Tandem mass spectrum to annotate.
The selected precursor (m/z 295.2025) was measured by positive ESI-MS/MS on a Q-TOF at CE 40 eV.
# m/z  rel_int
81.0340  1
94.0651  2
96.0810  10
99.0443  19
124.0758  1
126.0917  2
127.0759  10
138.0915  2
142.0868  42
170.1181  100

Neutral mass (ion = [M+H]+): 295.2025 - 1.0073 = 294.1952 Da.
The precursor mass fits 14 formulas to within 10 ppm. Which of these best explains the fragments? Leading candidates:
C16H26N2O3 +3.0 ppm, 100%
C10H27N6O2P +6.5 ppm, 97%
C9H23FN8O2 +8.2 ppm, 97%
Selected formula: C16H26N2O3 (error +3.0 ppm, RDBE 5).
Interpretation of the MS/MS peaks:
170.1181 C9H16NO2+, loss of C7H11NO
142.0868 C7H12NO2+, loss of C9H15NO
127.0759 C7H11O2+, loss of C9H16N2O
99.0443 C5H7O2+, loss of C11H20N2O
96.0810 C6H10N+, loss of C10H17NO3
Candidate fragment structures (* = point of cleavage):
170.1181 *CN1CCC(C(=O)OCC)CC1
96.0810 *CN1CCC(*)CC1
Confirmed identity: ethyl 1-[(5-tert-butyl-1,3-oxazol-2-yl)methyl]piperidine-4-carboxylate, C16H26N2O3, CCOC(=O)C1CCN(Cc2ncc(C(C)(C)C)o2)CC1
